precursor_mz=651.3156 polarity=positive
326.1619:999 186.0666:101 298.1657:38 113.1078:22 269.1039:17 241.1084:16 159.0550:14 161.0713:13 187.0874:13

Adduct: [2M+H]+
Formula: C17H19N5O2
Rdbe: 11
Smiles: C1CC1N1CCN(C(=O)c2cc(C)ccc2-n2cnnc2)CC1=O
Instrument: Bruker timsTOF Pro 2
Collision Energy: 20/40/60 eV combined
Ccs: 247.1
